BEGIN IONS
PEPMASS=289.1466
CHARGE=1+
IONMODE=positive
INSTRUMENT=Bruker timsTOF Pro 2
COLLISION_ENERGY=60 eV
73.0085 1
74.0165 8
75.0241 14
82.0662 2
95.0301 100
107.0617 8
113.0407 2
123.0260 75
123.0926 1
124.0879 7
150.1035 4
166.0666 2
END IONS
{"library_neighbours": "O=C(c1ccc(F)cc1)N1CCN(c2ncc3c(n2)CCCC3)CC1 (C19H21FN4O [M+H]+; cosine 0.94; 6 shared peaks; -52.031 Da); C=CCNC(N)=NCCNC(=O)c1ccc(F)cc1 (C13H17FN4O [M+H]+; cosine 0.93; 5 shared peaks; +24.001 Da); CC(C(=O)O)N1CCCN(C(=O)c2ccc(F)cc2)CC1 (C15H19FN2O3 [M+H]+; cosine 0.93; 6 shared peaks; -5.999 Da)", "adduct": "[M+H]+", "neutral_mass": "288.1386", "formula": "C15H17FN4O", "fragments": "123.0260 C7H4FO+, 95.0301 C6H4F+", "smiles": "Cc1cc(C)nc(NCCNC(=O)c2ccc(F)cc2)n1"}
